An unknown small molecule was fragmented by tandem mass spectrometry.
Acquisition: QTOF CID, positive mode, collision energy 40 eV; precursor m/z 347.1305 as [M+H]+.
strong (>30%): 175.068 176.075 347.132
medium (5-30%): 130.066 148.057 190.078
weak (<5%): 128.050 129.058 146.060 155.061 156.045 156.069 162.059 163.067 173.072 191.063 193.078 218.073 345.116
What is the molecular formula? C20H15FN4O. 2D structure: O=C(NCc1ccc(-n2ccnc2)c(F)c1)c1ccnc2ccccc12.
